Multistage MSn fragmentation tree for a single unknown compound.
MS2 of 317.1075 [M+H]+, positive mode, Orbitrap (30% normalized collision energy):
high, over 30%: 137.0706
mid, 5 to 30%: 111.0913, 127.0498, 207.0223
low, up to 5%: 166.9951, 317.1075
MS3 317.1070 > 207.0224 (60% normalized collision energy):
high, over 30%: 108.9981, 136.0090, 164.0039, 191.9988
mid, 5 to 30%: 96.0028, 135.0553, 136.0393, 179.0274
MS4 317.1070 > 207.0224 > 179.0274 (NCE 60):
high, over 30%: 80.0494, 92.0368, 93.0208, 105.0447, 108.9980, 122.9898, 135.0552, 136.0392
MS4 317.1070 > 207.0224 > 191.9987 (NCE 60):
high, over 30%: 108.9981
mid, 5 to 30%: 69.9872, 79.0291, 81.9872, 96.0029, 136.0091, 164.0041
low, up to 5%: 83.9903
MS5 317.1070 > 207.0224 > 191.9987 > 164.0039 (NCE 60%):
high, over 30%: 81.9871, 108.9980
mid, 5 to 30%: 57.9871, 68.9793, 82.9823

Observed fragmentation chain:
C15H17N4O2S+ -(C6H10N2)-> C9H7N2O2S+ -(CO)-> C8H7N2OS+
C15H17N4O2S+ -(C6H10N2)-> C9H7N2O2S+ -(CH3)-> C8H4N2O2S+ -(CO)-> C7H4N2OS+
- Which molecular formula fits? C15H16N4O2S
- Compound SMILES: CCn1nc(C)cc1C(=O)Nc1nc2ccc(OC)cc2s1
